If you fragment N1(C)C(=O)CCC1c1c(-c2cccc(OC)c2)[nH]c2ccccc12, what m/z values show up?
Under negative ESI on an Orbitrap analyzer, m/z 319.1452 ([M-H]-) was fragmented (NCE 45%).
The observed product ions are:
Intense (30-100%): 232.076 [C16H10NO-]	246.091 [C17H12NO-]	262.123 [C18H16NO-]	319.144 [C20H19N2O2-]
Moderate (5-30%): 247.099 [C17H13NO-]	249.079	260.107 [C18H14NO-]	261.115 [C18H15NO-]
